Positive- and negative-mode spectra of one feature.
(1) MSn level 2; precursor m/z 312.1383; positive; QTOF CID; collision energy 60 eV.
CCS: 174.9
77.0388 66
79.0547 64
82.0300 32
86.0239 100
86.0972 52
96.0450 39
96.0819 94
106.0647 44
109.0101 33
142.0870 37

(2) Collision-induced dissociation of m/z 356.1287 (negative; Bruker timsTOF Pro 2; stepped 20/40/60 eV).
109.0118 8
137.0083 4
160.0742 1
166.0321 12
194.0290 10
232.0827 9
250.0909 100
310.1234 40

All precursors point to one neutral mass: 311.1310 from 312.1383 as [M+H]+, 311.1305 from 356.1287 as [M+HCOO]-.
Provide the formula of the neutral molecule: C14H21N3O3S. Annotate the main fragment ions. from the [M+H]+ precursor, 96.0819 C6H10N+; 86.0972 C5H12N+; 86.0239 C3H4NO2+; 79.0547 C6H7+; 77.0388 C6H5+. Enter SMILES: CCC1CN(C(=O)CC(NC(N)=O)c2cccs2)CC1O.
